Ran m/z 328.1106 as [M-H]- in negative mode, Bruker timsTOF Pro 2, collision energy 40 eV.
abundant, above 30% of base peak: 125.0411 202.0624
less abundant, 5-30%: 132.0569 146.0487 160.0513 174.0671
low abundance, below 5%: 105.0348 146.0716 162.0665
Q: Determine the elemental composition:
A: C17H16FN3O3
Q: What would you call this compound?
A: 4-[2-(2-fluoro-5-methylphenoxy)acetyl]-8-methyl-1H,2H,3H,4H-pyrido[2,3-b]pyrazin-2-one
Q: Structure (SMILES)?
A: Cc1ccc(F)c(OCC(=O)N2CC(=O)Nc3c(C)ccnc32)c1
